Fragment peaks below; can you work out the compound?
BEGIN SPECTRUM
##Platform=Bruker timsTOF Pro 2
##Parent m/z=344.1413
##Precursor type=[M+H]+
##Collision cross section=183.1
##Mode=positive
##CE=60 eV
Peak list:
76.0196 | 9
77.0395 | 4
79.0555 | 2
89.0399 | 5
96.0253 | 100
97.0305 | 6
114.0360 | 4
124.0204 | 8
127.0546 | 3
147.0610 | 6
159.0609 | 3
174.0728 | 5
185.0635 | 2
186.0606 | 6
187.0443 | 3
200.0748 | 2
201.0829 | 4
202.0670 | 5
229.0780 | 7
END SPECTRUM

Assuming [M+H]+, what neutral mass results? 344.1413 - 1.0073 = 343.1340 Da.
Taking C18H18FN3O3 from the 59 candidates at 10 ppm (+2.3 ppm error, RDBE 11).
Interpreting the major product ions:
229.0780 C13H10FN2O+, loss of C5H9NO2
201.0829 C12H10FN2+, loss of C6H9NO3
186.0606 C11H7FN2+, loss of C7H12NO3
124.0204 C6H3FNO+, loss of C12H16N2O2
96.0253 C5H3FN+, loss of C13H16N2O3
Substructure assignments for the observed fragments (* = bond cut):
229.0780 *c1cc(NC(=O)c2ccc(F)cn2)ccc1C
124.0204 *C(=O)c1ccc(F)cn1
96.0253 *c1ccc(F)cn1
Output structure C1COCCN1C(=O)c1cc(NC(=O)c2ccc(F)cn2)ccc1C, formula C18H18FN3O3.
